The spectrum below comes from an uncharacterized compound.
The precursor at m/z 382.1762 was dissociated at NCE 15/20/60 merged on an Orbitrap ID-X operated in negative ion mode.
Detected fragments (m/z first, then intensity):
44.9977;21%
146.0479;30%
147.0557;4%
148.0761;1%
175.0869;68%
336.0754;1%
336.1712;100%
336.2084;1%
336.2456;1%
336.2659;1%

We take [M+HCOO]-, so the intact neutral weighs 382.1762 - 44.9982 = 337.1780 Da.
Within 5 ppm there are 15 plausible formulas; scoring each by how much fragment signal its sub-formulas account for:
C15H24ClN7 -0.5 ppm, 54%
C20H23N3O2 -3.1 ppm, 98%
C11H25FN7O2P -3.4 ppm, 67%
C12H25ClFN7O -3.9 ppm, 67%
C16H19N9 +4.9 ppm, 54%
Fragment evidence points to C20H23N3O2; deviation -3.1 ppm, 11 rings plus double bonds.
MS2 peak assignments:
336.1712 C20H22N3O2-, loss of formic acid from the adduct (CH2O2)
175.0869 C10H11N2O-, loss of C11H13NO3
147.0557 C8H7N2O-, loss of C13H17NO3
146.0479 C8H6N2O-, loss of C13H18NO3
Correct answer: CCN1C(=O)Cc2cc(NC(=O)NCCCc3ccccc3)ccc21 with formula C20H23N3O2
